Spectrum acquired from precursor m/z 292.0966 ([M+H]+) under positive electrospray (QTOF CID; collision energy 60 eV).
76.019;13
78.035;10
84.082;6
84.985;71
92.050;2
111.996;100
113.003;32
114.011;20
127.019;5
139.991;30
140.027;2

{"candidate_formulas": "C10H14F5NO3 (-0.2 ppm), C18H13NO3 (-0.8 ppm), C13H14ClN5O (+2.2 ppm), C16H10FN5 (-9.3 ppm); 43 CHNOPSFCl formulas within 10 ppm", "formula": "C13H14ClN5O", "smiles": "c1cn(C2CCCN(C(=O)c3ccncc3Cl)C2)nn1"}
